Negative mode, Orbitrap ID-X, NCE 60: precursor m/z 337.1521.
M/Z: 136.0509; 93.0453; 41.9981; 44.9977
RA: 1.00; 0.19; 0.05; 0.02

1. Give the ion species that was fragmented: [M+HCOO]-
2. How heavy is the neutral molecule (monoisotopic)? 292.1535
3. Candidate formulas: C14H20N4O3 (+1.2 ppm), C11H21FN4O4 (-2.7 ppm), C14H28O2S2 (+2.8 ppm); 7 CHNOPSFCl formulas within 5 ppm
4. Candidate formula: C14H20N4O3
5. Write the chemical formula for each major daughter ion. 93.0453 C5H5N2-, 41.9981 CNO-
6. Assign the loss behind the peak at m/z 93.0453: C10H16N2O5
7. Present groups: amide, urea, pyridine
8. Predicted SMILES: CC1(C)CC(NC(=O)Nc2ccc(C(N)=O)nc2)CCO1
